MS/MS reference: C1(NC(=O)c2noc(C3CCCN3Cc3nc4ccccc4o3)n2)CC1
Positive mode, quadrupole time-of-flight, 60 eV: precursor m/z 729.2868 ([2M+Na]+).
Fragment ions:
82.066 3, 132.045 8, 201.102 100, 223.085 7, 293.101 2
Ion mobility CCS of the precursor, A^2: 253.4
